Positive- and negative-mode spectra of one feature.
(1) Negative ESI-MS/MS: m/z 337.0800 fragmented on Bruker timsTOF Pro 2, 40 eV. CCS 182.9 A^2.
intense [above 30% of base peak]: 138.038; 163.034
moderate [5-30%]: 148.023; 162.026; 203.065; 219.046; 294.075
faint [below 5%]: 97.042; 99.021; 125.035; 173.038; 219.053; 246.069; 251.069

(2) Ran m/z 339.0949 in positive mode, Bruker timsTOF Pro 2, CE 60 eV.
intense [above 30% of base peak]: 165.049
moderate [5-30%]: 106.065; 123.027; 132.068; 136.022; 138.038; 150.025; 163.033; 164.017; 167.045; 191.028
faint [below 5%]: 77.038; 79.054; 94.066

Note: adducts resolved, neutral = 338.0873 from 337.0800 as [M-H]-; 338.0876 from 339.0949 as [M+H]+.
Q: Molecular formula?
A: C14H18N4O2S2
Q: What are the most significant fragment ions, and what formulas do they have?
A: from the [M-H]- precursor, 294.075 C13H16N3OS2-, 203.065 C11H11N2S-, 163.034 C8H7N2S-, 162.026 C8H6N2S-, 148.023 C8H6NS-
Q: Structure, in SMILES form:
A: CSCCC(NC(N)=O)C(=O)Nc1nc2c(C)cccc2s1
Q: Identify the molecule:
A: 2-(carbamoylamino)-N-(4-methyl-1,3-benzothiazol-2-yl)-4-(methylsulfanyl)butanamide
